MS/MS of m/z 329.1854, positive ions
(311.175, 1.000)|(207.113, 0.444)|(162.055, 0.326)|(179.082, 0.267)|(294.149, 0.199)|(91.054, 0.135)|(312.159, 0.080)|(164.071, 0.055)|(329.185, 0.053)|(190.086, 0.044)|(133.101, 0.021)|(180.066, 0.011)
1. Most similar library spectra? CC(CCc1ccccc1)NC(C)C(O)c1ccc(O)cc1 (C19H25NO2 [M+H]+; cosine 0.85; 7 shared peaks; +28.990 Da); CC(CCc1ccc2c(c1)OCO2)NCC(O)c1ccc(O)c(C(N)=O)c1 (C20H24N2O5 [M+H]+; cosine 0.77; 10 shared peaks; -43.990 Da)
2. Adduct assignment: [M+H]+
3. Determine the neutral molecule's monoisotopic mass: 328.1787
4. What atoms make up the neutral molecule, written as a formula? C19H24N2O3
5. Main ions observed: 312.159 C19H22NO3+, 311.175 C19H23N2O2+, 294.149 C19H20NO2+, 207.113 C11H15N2O2+, 179.082 C9H11N2O2+, 164.071 C9H10NO2+, 162.055 C9H8NO2+, 91.054 C7H7+
6. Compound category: Benzenoids > Benzene and substituted derivatives > Benzoic acids and derivatives
7. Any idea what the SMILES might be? CC(CCc1ccccc1)NCC(O)c1ccc(O)c(C(N)=O)c1
8. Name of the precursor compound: labetalol
9. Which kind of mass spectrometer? Orbitrap ID-X
10. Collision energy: NCE 20
